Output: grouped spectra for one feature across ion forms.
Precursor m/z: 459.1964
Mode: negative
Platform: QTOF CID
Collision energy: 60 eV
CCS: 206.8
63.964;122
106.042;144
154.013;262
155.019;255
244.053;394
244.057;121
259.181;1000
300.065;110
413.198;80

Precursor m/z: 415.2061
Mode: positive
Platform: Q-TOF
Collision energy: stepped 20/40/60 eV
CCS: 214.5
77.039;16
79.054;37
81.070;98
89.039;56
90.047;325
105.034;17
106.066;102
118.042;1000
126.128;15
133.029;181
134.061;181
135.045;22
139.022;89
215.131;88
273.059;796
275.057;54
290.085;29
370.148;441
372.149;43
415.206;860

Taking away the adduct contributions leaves 414.1982 from 459.1964 as [M+HCOO]-; 414.1988 from 415.2061 as [M+H]+.
{"formula": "C23H30N2O3S", "fragments": "from the [M+H]+ precursor, 370.148 C21H24NO3S+; 273.059 C15H13O3S+; 134.061 C8H8NO+; 118.042 C8H6O+; 90.047 C7H6+", "smiles": "Cc1ccc(S(=O)(=O)Cc2ccc(C(=O)NCC3(N(C)C)CCCC3)cc2)cc1", "name": "N-{[1-(dimethylamino)cyclopentyl]methyl}-4-[(4-methylbenzenesulfonyl)methyl]benzamide"}
